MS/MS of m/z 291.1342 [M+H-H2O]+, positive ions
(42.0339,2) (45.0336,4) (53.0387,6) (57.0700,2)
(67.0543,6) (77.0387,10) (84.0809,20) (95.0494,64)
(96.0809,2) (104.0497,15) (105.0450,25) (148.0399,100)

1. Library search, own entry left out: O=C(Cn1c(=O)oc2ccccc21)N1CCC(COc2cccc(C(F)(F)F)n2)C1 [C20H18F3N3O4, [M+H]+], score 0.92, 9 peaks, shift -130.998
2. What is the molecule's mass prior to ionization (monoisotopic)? 308.1372
3. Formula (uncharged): C15H20N2O5
4. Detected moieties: amide, alcohol, methoxy, benzene ring
5. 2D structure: COCCC(C)(O)CNC(=O)Cn1c(=O)oc2ccccc21
6. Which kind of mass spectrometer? Orbitrap ID-X
7. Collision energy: NCE 60%
